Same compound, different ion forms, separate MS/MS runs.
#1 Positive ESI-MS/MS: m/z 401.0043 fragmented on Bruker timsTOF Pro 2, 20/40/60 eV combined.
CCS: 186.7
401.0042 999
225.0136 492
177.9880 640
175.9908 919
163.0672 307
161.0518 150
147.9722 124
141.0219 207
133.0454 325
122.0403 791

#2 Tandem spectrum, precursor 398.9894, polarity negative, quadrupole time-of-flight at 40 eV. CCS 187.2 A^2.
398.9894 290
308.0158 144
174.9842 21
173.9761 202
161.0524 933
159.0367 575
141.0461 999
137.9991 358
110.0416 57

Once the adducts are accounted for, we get 399.9970 from 401.0043 as [M+H]+; 399.9967 from 398.9894 as [M-H]-.
FORMULA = C15H11Cl2FN4O2S
FRAGMENTS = from the [M-H]- precursor, 161.0524 C9H6FN2-, 159.0367 C9H4FN2-, 141.0461 C9H5N2-
SMILES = Cc1nc(NS(=O)(=O)c2cnn(-c3ccccc3F)c2)c(Cl)cc1Cl
NAME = N-(3,5-dichloro-6-methylpyridin-2-yl)-1-(2-fluorophenyl)-1H-pyrazole-4-sulfonamide
